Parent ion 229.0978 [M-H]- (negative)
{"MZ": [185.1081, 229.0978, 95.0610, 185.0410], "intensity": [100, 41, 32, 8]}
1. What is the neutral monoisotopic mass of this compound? 230.1055
2. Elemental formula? C13H14N2O2
3. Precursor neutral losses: CO2 (carbon dioxide) to 185.1081
4. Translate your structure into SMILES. Cc1cc(C)n(Cc2cccc(C(=O)O)c2)n1
5. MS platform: Orbitrap ID-X
6. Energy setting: NCE 20%
